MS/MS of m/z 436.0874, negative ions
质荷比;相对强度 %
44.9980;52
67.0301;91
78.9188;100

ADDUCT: [M+HCOO]-
NEUTRAL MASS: 391.0895
FORMULA: C18H22BrN3O2
FRAGMENTS: 78.9188 Br-, 67.0301 C3H3N2-
DIAGNOSTIC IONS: 78.9188 = bromide
RDBE: 9
GROUPS: amide, alcohol, benzene ring, imidazole, aryl bromide
SMILES: c1ccc(CCC(=O)NC2CC(Cn3ccnc3)CC2O)cc1Br
INSTRUMENT: Orbitrap ID-X
COLLISION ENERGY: NCE 60%
